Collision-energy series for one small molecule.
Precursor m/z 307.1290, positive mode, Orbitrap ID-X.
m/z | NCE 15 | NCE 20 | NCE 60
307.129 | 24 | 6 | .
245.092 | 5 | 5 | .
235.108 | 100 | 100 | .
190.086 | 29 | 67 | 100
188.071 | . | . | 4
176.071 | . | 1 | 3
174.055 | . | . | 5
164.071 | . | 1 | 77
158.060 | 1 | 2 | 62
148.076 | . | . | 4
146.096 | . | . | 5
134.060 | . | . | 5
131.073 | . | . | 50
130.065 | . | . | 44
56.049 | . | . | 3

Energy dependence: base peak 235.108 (C12H15N2O3+) at low CE -> 190.086 (C11H12NO2+) at high CE.
Adduct: [M+H]+
Fragments: 235.108 C12H15N2O3+; 190.086 C11H12NO2+; 164.071 C9H10NO2+; 158.060 C10H8NO+; 131.073 C9H9N+; 130.065 C9H8N+
Formula: C15H18N2O5
Smiles: c1cc2c(cc1C(=O)OC)CCC(NC(=O)C(C)O)C(=O)N2
